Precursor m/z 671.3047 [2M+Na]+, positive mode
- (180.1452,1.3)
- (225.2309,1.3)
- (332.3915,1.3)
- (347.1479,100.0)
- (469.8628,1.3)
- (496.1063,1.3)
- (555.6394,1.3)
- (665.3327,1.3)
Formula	C18H20N4O2
Instrument	Bruker timsTOF Pro 2
Collision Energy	20 eV
Ccs	254.7
